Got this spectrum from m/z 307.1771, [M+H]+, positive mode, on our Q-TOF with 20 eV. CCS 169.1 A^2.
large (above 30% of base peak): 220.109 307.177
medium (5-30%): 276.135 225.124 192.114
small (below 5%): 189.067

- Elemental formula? C15H22N4O3
- Annotated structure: CN1C(=O)CCC(C(=O)N2CCCCO2)C1c1nccn1C
